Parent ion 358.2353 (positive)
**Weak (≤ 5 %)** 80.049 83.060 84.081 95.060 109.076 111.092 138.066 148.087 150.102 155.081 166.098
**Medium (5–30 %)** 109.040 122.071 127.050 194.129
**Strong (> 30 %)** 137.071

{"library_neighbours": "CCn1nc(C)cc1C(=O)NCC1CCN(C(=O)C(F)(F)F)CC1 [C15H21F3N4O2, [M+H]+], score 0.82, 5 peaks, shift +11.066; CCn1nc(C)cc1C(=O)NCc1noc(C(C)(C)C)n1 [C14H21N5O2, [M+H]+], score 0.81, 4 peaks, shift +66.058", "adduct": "[M+H]+", "neutral_mass": "357.2277", "formula": "C18H27N7O", "fragments": "194.129 C10H16N3O+; 166.098 C8H12N3O+; 137.071 C7H9N2O+; 122.071 C6H8N3+; 109.040 C5H5N2O+", "groups": "amide, tertiary amine, piperazine, pyrazole, pyrimidine", "smiles": "CCn1nc(C)cc1C(=O)NCCCN1CCN(c2ncccn2)CC1", "instrument": "Orbitrap ID-X", "collision_energy": "NCE 60%"}
